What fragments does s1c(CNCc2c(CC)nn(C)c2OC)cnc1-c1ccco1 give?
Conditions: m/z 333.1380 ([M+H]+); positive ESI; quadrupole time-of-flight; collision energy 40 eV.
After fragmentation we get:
#m/e,RelativeIntensity,annotation
80.0497,4.7,
84.0443,4.2,
94.0649,2.5,C6H8N+
109.0765,3.7,C6H9N2+
110.0603,3.7,C6H8NO+
113.0711,2.4,C5H9N2O+
123.0143,2.3,C6H5NS+
123.0561,4.7,C6H7N2O+
124.0221,42.9,C6H6NS+
126.0794,4.0,C6H10N2O+
137.0715,6.8,C7H9N2O+
138.0790,44.1,C7H10N2O+
141.1026,18.4,C7H13N2O+
152.0171,87.9,C7H6NOS+
153.1028,100.0,C8H13N2O+
164.0170,19.4,C8H6NOS+
179.0279,9.3,C8H7N2OS+
180.0356,2.3,C8H8N2OS+
182.1293,7.2,C9H16N3O+
